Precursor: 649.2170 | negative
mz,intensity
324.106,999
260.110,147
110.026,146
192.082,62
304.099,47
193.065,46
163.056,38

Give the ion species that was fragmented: [2M-H]-. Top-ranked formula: C16H17F2NO4. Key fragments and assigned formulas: 304.099 C16H15FNO4-, 260.110 C15H15FNO2-, 192.082 C11H11FNO-, 163.056 C10H8FO-. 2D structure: O=C(O)C1CC1C(=O)NC1(c2ccc(F)cc2F)CCOCC1. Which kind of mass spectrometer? Bruker timsTOF Pro 2. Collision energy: stepped 20/40/60 eV. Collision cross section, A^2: 239.1.
